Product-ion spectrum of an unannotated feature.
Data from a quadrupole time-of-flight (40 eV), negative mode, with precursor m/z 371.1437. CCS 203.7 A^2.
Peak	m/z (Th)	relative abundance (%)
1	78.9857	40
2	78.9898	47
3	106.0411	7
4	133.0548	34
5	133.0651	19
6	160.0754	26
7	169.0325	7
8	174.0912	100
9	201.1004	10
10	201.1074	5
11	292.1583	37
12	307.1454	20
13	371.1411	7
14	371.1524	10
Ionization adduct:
[M-H]-
State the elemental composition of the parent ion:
C20H23N2O3S-
Which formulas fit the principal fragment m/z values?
292.1583 C19H20N2O-; 201.1004 C12H13N2O-; 174.0912 C11H12NO-; 160.0754 C10H10NO-; 78.9857 CH3O2S-
Top-ranked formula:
C20H24N2O3S
SMILES:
CS(=O)(=O)Cc1ccc(C(=O)NC2CCN(Cc3ccccc3)C2)cc1
